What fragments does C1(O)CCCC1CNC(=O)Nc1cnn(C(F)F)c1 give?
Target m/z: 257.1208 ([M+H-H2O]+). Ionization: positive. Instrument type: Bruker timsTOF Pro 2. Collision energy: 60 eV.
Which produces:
large, >30% at m/z 79.054 [C6H7+] 81.069 [C6H9+] 87.035.
medium, 5-30% at m/z 65.038 [C5H5+] 77.039 [C6H5+] 84.055 [C3H6N3+] 94.039 [C4H4N3+] 110.035 [C4H4N3O+].
